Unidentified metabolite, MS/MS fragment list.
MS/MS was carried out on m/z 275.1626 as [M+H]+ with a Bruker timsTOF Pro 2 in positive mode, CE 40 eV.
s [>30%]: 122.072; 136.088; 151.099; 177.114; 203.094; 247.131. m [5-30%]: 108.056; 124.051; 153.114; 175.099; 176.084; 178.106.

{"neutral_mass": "274.1542", "fragments": "247.131 C11H15N6O+; 153.114 C7H13N4+; 151.099 C7H11N4+; 136.088 C7H10N3+; 122.072 C6H8N3+", "neutral_losses": "C2H4 (ethylene) to 247.131", "formula": "C13H18N6O", "smiles": "CCOc1cc(N2CCC(c3nnc[nH]3)CC2)ncn1"}
